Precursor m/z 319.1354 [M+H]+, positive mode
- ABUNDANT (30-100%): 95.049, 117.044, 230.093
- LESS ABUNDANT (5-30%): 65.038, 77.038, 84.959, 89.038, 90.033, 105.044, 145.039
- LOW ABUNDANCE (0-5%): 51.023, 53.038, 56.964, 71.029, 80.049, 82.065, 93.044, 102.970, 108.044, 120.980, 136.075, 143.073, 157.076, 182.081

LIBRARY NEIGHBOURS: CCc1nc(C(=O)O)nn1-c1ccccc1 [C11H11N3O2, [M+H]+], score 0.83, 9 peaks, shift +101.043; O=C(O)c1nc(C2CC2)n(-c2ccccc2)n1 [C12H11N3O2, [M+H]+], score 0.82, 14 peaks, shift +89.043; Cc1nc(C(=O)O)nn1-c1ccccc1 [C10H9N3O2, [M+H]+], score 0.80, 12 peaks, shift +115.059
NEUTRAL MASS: 318.1292
CANDIDATE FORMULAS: C9H22N2O10 (+2.1 ppm), C18H22O3S (-2.6 ppm), C16H16F2N4O (-3.4 ppm); 25 CHNOPSFCl formulas within 5 ppm
FORMULA: C16H16F2N4O
FRAGMENTS: 77.038 C6H5+
DIAGNOSTIC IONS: 77.038 = phenyl
SMILES: O=C(NC1(C(F)F)CC1)c1nc(C2CC2)n(-c2ccccc2)n1
NAME: 5-cyclopropyl-N-[1-(difluoromethyl)cyclopropyl]-1-phenyl-1H-1,2,4-triazole-3-carboxamide
INSTRUMENT: Orbitrap ID-X
COLLISION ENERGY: 60% (normalized)
